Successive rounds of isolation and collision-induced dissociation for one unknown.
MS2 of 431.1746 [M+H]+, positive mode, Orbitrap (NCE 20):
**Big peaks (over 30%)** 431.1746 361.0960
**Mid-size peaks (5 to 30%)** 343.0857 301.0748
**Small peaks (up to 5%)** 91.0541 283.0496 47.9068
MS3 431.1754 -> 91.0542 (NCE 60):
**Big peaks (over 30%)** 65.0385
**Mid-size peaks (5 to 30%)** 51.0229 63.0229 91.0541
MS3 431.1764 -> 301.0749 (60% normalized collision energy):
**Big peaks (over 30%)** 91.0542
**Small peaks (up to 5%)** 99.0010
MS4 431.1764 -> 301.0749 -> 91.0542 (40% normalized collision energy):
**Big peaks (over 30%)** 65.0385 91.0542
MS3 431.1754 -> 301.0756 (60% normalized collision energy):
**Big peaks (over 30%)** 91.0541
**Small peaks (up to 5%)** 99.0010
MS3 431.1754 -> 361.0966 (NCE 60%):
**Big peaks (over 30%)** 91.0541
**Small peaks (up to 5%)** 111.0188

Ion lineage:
C21H27N4O4S+ -(C14H20N4O4S)-> C7H7+
C21H27N4O4S+ -(C7H14O2)-> C14H13N4O2S+ -(C7H6N4O2S)-> C7H7+
C21H27N4O4S+ -(C5H10)-> C16H17N4O4S+
{"formula": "C21H26N4O4S", "smiles": "CCCCCOC(=O)CSc1nc2c(c(=O)n(Cc3ccccc3)c(=O)n2C)n1C"}
